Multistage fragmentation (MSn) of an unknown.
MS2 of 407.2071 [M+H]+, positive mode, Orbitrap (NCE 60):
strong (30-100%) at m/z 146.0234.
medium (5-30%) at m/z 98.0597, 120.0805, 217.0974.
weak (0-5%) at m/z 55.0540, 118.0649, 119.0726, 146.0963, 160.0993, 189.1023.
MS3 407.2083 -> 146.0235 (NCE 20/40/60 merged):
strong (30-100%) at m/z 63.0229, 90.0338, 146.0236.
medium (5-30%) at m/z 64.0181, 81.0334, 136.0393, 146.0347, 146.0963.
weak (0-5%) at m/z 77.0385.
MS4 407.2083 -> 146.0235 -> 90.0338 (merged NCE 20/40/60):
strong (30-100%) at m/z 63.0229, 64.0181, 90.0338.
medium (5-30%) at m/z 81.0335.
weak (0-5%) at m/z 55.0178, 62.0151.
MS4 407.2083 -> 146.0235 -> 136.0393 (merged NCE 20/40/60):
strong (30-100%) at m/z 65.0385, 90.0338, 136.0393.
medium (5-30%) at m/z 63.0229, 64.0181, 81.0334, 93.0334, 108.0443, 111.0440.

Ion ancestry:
C23H27N4O3+ -(C15H23N3O)-> C8H4NO2+ -(C2O2)-> C6H4N+
formula	C23H26N4O3
smiles	O=C(Nc1ccc(C(=O)N2CCCC2)cc1)C(=O)N1CCN(c2ccccc2)CC1
